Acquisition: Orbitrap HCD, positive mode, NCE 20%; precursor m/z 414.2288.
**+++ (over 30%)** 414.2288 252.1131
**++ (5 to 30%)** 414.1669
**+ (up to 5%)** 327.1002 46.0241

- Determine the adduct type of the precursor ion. [M+H]+
- Neutral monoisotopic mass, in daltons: 413.2216
- Formula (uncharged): C25H27N5O
- From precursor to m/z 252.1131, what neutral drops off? C10H14N2
- Enter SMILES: O=C(c1cccc(-c2nccnc2N2CCCC2)c1)N1CCN(c2ccccc2)CC1
- Common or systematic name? 2-[3-(4-PHENYLPIPERAZINE-1-CARBONYL)PHENYL]-3-(PYRROLIDIN-1-YL)PYRAZINE
